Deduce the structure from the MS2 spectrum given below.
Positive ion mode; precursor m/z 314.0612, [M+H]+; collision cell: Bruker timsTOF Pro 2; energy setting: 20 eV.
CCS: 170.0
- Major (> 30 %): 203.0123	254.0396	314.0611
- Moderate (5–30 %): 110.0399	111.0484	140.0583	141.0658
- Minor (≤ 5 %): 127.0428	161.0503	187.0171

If [M+H]+ is correct, the neutral compound is 314.0612 - 1.0073 = 313.0539 Da.
Candidate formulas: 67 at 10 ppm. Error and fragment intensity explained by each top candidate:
C10H6F3N7O2 +1.3 ppm, 100%
C12H12FN3O4S +2.1 ppm, 100%
C7H7F4N7O3 -2.3 ppm, 100%
C15H11N3O3S +5.8 ppm, 100%
C10H6F3N7O2 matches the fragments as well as C12H12FN3O4S; still, the formula is C12H12FN3O4S (+2.1 ppm, RDBE 8).
Subformula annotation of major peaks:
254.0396 C10H9FN3O2S+, loss of C2H4O2
203.0123 C6H7N2O4S+, loss of C6H6FN
141.0658 C6H9N2O2+, loss of C6H4FNO2S
140.0583 C6H8N2O2+, loss of C6H5FNO2S
110.0399 C6H5FN+, loss of C6H8N2O4S
So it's COC(=O)Cn1cc(S(=O)(=O)Nc2ccc(F)cc2)cn1, which fits C12H12FN3O4S.
